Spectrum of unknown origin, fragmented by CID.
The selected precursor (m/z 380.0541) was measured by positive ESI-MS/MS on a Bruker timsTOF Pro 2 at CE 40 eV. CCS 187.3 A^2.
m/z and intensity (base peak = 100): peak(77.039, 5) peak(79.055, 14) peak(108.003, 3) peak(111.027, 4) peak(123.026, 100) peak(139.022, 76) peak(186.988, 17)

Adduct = [M+H]+
Neutral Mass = 379.0461
Precursor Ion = C16H15FN3O3S2+
Formula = C16H14FN3O3S2
Rdbe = 11
Groups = sulfonamide; thioether; benzene ring; aryl fluoride
Smiles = CSc1ccc(S(=O)(=O)NCc2noc(-c3cccc(F)c3)n2)cc1
